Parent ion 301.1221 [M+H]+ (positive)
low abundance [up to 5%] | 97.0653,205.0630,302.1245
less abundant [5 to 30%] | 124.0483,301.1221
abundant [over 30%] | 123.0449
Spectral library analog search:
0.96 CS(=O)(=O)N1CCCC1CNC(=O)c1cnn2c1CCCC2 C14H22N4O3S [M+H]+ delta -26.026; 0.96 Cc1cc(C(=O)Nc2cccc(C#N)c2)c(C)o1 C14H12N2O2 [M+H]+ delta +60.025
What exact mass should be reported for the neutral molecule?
300.1144
What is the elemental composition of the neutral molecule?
C13H20N2O4S
Assign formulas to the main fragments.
123.0449 C7H7O2+, 97.0653 C6H9O+
Neutral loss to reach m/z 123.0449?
C6H14N2O2S
Connectivity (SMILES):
Cc1coc(C)c1C(=O)NCC1CCN(S(C)(=O)=O)C1
MS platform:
Bruker timsTOF Pro 2
Which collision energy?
20 eV
CCS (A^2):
163.7
